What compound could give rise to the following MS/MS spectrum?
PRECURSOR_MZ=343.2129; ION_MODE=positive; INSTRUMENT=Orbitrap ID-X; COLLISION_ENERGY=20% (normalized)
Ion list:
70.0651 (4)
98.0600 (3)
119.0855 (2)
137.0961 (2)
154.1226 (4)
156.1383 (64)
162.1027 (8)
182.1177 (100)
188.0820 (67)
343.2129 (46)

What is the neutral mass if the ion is [M+H]+? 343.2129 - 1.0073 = 342.2056 Da.
Formula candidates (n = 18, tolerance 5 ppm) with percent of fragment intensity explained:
C19H26N4O2 +0.1 ppm, 100%
C10H28FN8O2P -0.2 ppm, 56%
C9H24F2N10O2 +1.3 ppm, 95%
C16H27FN4O3 -3.2 ppm, 74%
C17H31N2O3P -4.7 ppm, 71%
In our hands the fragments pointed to C19H26N4O2: +0.1 ppm, RDBE 9.
Top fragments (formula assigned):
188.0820 C10H10N3O+, loss of C9H17NO
182.1177 C10H16NO2+, loss of C9H11N3
162.1027 C9H12N3+, loss of C10H15NO2
156.1383 C9H18NO+, loss of C10H9N3O
154.1226 C9H16NO+, loss of C10H11N3O
Observed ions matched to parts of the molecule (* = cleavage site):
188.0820 *C(=O)Nc1ccc2cnn(CC)c2c1
182.1177 *C(=O)N1CCCC1C1CCOCC1
162.1027 *Nc1ccc2cnn(CC)c2c1
156.1383 *N1CCCC1C1CCOCC1
Identified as CCn1ncc2ccc(NC(=O)N3CCCC3C3CCOCC3)cc21 (molecular formula C19H26N4O2).
Stereo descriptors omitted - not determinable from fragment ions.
